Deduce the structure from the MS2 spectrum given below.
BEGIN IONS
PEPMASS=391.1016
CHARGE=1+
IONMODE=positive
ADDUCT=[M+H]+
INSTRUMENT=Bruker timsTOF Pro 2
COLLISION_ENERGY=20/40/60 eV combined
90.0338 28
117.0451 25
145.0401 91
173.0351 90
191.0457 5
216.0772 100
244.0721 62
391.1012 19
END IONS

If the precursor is [M+H]+, then M = 391.1016 - 1.0073 = 390.0943 Da.
Searched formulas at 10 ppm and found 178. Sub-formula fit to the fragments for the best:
C18H13F3N4O3 +0.9 ppm, 100%
C15H18Cl2F2N6 +1.3 ppm, 100%
C16H10N10O3 +1.5 ppm, 100%
Fragment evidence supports C18H13F3N4O3 and C16H10N10O3 equally; accepted formula C18H13F3N4O3 at +0.9 ppm with RDBE 13.
Top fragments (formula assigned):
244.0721 C12H10N3O3+, loss of C6H4F3N
216.0772 C11H10N3O2+, loss of C7H4F3NO
145.0401 C8H5N2O+, loss of C10H9F3N2O2
117.0451 C7H5N2+, loss of C11H9F3N2O3
Solution: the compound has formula C18H13F3N4O3 and SMILES CN(CC(=O)Nc1ccc(F)c(F)c1F)C(=O)c1n[nH]c(=O)c2ccccc12.
